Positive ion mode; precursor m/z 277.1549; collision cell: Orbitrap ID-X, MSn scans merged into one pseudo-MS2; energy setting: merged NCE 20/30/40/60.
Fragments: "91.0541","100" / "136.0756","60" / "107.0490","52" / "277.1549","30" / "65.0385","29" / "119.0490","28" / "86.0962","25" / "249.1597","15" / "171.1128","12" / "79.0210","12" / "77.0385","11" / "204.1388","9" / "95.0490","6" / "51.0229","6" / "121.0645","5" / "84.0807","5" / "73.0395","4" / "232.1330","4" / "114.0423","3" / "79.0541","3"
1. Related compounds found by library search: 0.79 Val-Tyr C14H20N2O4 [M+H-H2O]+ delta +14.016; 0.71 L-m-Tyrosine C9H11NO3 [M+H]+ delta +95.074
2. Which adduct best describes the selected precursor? [M+H]+
3. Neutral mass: 276.1474
4. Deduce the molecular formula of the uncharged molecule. C15H20N2O3
5. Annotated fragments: 136.0756 C8H10NO+; 119.0490 C8H7O+; 107.0490 C7H7O+; 91.0541 C7H7+; 65.0385 C5H5+
6. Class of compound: Carboxylic acids and derivatives
7. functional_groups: lactam, phenol, benzene ring, piperazine
8. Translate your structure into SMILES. CC(C)CC1NC(=O)C(Cc2ccc(O)cc2)NC1=O
9. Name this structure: cyclo(L-Tyr-L-Leu)
